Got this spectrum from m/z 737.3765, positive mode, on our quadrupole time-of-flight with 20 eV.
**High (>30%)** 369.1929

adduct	[2M+H]+
formula	C20H24N4O3
precursor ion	C40H49N8O6+
fragments	369.1929 C20H25N4O3+
